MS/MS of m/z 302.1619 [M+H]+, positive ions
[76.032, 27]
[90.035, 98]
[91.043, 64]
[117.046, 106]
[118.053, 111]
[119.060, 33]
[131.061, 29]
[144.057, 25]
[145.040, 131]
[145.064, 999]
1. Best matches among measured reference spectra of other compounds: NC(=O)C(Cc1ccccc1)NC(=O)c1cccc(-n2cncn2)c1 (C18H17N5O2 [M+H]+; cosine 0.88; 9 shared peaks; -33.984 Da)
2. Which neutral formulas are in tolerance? C10H22F3N5S (-0.6 ppm), C12H20FN5O3 (-1.3 ppm), C15H19N5O2 (+2.5 ppm), C12H25F2NO3S (+7.6 ppm); 22 CHNOPSFCl formulas within 10 ppm
3. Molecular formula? C15H19N5O2
4. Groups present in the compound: amide, benzene ring
5. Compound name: 2-{N-methyl-1-[4-(1H-1,2,4-triazol-1-yl)phenyl]formamido}-N-(propan-2-yl)acetamide
6. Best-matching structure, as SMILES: CC(C)NC(=O)CN(C)C(=O)c1ccc(-n2cncn2)cc1
7. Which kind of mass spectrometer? Bruker timsTOF Pro 2
8. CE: 60 eV
9. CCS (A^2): 188.4
